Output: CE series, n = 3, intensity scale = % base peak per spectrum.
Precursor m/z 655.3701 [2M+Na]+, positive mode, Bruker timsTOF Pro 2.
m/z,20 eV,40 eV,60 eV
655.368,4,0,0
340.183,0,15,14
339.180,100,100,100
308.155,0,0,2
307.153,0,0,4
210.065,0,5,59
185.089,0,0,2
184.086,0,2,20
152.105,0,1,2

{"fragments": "339.180 C17H24N4NaO2+, 210.065 C10H9N3NaO+", "formula": "C17H24N4O2", "smiles": "COC(C)(CNC(=O)NCc1cn2cc(C)ccc2n1)C1CC1", "name": "3-(2-cyclopropyl-2-methoxypropyl)-1-({6-methylimidazo[1,2-a]pyridin-2-yl}methyl)urea"}
